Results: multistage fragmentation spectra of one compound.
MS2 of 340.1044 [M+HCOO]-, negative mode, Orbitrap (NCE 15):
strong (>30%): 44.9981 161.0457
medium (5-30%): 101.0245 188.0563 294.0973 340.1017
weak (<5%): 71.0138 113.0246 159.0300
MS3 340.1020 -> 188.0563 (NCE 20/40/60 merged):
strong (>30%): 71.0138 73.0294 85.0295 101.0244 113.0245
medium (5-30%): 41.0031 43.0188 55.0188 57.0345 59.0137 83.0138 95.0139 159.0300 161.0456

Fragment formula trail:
C15H18NO8- -(C8H8O3)-> C7H10NO5-
1. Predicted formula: C14H17NO6
2. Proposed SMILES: N#CC(OC1OC(CO)C(O)C(O)C1O)c1ccccc1
3. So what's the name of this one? Prulaurasin
